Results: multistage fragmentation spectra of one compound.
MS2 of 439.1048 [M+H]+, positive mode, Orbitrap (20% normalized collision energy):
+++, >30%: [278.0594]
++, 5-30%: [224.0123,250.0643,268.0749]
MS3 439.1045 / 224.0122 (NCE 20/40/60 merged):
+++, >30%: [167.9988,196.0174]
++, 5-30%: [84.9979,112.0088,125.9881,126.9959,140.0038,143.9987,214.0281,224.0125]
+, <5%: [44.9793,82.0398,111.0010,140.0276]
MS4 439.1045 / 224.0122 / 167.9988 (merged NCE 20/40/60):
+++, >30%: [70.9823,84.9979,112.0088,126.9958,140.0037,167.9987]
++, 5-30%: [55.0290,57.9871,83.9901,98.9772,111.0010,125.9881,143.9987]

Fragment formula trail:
C19H18F3N4O3S+, minus C11H12F3N gives C8H6N3O3S+, minus C2H2NO gives C6H4N2O2S+
formula: C19H17F3N4O3S
smiles: O=C(Cn1ncc2c(c1=O)N(CC1CC1)C(=O)CS2)Nc1ccccc1C(F)(F)F
